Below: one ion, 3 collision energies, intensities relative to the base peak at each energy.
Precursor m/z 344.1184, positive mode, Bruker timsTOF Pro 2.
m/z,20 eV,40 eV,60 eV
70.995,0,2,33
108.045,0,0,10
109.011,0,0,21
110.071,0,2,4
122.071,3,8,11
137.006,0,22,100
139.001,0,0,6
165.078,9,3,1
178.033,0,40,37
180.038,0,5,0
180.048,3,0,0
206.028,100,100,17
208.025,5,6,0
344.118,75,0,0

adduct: [M+H]+
fragments: 206.028 C10H8NO2S+; 178.033 C9H8NOS+; 122.071 C6H8N3+
formula: C16H17N5O2S
smiles: Cc1ccc(-c2nc(C)c(C(=O)NCc3nnc4n3CCC4)s2)o1
